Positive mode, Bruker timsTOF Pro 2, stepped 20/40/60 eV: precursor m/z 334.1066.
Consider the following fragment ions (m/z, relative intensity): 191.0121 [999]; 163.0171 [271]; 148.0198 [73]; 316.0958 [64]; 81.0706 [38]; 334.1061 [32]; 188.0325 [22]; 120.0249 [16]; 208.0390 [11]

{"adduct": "[M+H]+", "neutral_mass": "333.0988", "precursor_ion": "C15H16F4NO3+", "fragments": "191.0121 C8H3F4O+; 163.0171 C7H3F4+; 148.0198 C8H3FNO+", "formula": "C15H15F4NO3", "rdbe": "7", "groups": "carboxylic acid, amide, benzene ring, trifluoromethyl, aryl fluoride", "smiles": "O=C(NC1CCC(C(=O)O)CC1)c1ccc(F)cc1C(F)(F)F"}
